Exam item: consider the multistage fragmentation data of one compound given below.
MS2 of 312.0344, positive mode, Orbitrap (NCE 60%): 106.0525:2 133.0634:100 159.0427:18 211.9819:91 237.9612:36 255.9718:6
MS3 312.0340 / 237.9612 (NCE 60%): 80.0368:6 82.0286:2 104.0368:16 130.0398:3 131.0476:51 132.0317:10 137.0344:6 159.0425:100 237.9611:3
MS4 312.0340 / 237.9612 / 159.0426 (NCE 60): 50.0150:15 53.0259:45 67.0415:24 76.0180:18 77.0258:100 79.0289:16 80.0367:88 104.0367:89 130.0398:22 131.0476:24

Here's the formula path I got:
C12H15BrN3O2+, minus C4H10O gives C8H5BrN3O+, minus Br gives C8H5N3O+
1. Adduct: [M+H]+
2. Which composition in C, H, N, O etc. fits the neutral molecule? C12H14BrN3O2
3. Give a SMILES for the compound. CC(C)(C)OC(=O)Nc1ccc2ncc(Br)n2c1
